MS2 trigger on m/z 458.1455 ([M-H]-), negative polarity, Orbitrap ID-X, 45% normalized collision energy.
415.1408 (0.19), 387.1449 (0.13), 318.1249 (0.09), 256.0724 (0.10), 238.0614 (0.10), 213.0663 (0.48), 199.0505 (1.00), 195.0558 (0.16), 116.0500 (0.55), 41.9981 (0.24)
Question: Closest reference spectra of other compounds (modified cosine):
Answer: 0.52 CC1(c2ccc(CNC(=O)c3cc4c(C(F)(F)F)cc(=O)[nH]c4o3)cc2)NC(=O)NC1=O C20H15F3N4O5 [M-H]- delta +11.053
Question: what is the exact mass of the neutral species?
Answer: 459.1543
Question: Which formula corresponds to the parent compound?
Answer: C24H21N5O5
Question: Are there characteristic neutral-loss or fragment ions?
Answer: 41.9981 = cyanate
Question: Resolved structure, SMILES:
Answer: C1(C)(c2cccc(CNC(=O)CN3C(=O)Cn4c(cc5ccccc54)C3=O)c2)NC(=O)NC1=O
